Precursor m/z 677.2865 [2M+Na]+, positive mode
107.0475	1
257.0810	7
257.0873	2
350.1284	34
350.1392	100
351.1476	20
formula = C20H17N5
smiles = C(#N)c1c(C)cc(NCCc2ccccn2)n2c1nc1ccccc12
instrument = Bruker timsTOF Pro 2
collision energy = 40 eV
ccs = 275.7
